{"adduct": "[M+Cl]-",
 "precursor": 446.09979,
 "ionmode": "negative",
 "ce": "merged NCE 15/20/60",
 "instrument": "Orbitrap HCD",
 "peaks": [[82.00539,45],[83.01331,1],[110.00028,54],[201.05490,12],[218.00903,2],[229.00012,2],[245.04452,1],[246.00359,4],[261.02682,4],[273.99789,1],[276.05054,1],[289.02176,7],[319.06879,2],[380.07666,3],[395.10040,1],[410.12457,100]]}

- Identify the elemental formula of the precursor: C22H21ClNO7-
- Which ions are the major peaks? 410.12457 C22H20NO7-; 380.07666 C20H14NO7-; 201.05490 C12H9O3-
- Neutral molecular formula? C22H21NO7
- Give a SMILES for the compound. c1(NC(=O)c2cc(=O)c(OCc3ccccc3)co2)cc(OC)c(OC)c(OC)c1
